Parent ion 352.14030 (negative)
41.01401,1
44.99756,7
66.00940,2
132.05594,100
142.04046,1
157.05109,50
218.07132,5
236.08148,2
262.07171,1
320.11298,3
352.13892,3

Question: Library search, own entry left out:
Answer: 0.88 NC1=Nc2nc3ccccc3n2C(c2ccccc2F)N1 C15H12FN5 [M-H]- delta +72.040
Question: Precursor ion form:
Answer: [M-H]-
Question: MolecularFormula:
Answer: C18H19N5O3
Question: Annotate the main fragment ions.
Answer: 157.05109 C8H5N4-; 132.05594 C7H6N3-
Question: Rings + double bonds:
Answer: 12
Question: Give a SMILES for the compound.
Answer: COc1cc(OC)c(C2N=C(N)Nc3nc4ccccc4n32)cc1OC
Question: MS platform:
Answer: Orbitrap ID-X, MSn scans merged into one pseudo-MS2
Question: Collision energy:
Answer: NCE 20/30/40/60 merged
